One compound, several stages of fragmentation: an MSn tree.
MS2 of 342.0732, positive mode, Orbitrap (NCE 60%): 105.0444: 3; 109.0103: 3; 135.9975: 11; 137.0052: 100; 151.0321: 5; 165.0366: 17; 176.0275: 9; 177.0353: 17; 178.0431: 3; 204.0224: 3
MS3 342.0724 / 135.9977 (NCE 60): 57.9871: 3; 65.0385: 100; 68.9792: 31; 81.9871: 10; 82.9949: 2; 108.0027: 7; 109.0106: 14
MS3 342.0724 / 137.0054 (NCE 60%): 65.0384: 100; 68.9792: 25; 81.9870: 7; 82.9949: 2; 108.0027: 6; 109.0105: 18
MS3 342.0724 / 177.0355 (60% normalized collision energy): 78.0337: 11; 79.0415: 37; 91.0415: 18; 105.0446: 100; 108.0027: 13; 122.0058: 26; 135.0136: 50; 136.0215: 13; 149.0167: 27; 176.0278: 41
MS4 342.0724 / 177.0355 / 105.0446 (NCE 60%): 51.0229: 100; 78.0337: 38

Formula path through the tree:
C17H16N3OS2+, minus C10H12N3S gives C7H4OS+
C17H16N3OS2+, minus C10H11N3S gives C7H5OS+
C17H16N3OS2+, minus C9H9OS gives C8H7N3S+
Which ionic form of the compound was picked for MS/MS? [M+H]+. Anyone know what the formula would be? C17H15N3OS2. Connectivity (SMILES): c1(-c2cccnc2)csc(NC(=O)c2ccc(SCC)cc2)n1.
